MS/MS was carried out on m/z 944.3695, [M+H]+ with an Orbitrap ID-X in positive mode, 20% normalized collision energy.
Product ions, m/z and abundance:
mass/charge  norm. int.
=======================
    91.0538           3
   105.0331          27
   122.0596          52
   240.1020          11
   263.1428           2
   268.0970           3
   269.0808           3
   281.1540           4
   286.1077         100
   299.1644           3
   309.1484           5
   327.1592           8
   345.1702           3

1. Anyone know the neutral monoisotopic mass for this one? 943.3626
2. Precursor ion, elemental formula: C50H58NO17+
3. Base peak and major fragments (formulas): 286.1077 C16H16NO4+; 240.1020 C15H14NO2+; 122.0596 C7H8NO+; 105.0331 C7H5O+; 91.0538 C7H7+
4. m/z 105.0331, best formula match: C7H5O+
5. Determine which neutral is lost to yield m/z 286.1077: C34H42O13
6. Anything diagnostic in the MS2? 105.0331 = benzoyl, 91.0538 = benzyl/tropylium
7. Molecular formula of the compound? C50H57NO17
8. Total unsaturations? 23
9. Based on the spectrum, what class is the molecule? Prenol lipids
10. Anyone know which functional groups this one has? ester, amide, ketone, alcohol, glycoside, benzene ring
11. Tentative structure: C1OC(OC2CC3OCC3(OC(C)=O)C3C(OC(=O)c4ccccc4)C4(O)CC(OC(=O)C(O)C(NC(=O)c5ccccc5)c5ccccc5)C(C)=C(C(O)C(=O)C23C)C4(C)C)C(O)C(O)C1O
12. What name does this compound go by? 10-Deacetyl-7-xylosyl Paclitaxel
13. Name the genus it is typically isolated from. Taxus
